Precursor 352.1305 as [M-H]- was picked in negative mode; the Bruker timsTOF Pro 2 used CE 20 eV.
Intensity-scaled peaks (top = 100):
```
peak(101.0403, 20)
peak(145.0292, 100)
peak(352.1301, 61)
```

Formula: C19H19N3O4
Fragments: 145.0292 C9H5O2-; 101.0403 C8H5-
Rdbe: 12
Smiles: Cc1c(C2OCCC2NC(=O)c2cc3ccccc3c(=O)o2)cnn1C
Name: N-[(2R,3S)-2-(1,5-dimethyl-1H-pyrazol-4-yl)oxolan-3-yl]-1-oxo-1H-isochromene-3-carboxamide
